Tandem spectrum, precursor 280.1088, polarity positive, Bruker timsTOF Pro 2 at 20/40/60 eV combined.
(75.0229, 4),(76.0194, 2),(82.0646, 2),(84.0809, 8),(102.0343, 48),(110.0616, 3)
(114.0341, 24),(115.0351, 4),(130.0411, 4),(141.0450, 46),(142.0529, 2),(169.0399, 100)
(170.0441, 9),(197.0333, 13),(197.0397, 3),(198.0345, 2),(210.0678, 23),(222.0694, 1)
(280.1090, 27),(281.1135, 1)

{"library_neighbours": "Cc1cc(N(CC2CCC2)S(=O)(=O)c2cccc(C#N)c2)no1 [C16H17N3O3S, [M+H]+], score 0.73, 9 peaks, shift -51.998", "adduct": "[M+H-H2O]+", "neutral_mass": "297.1113", "formula": "C16H15N3O3", "smiles": "CN(C(=O)c1cc(-c2cccc(C#N)c2)no1)C1CC(O)C1", "name": "3-(3-cyanophenyl)-N-(3-hydroxycyclobutyl)-N-methyl-1,2-oxazole-5-carboxamide"}
